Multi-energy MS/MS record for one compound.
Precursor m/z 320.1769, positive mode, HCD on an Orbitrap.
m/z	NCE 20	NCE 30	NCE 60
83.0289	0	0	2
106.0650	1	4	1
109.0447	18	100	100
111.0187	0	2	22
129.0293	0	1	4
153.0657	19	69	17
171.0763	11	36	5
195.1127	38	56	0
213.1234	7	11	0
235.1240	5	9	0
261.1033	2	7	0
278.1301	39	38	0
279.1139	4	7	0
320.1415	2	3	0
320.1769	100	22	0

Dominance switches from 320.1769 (C17H23FN3O2+) to 109.0447 (C7H6F+) across the collision energy range.
1. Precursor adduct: [M+H]+
2. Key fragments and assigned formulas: 278.1301 C14H17FN3O2+, 195.1127 C10H15N2O2+, 153.0657 C7H9N2O2+, 109.0447 C7H6F+
3. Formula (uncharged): C17H22FN3O2
4. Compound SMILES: CCCOc1nn(CCC)cc1C(=O)NCc1ccc(F)cc1
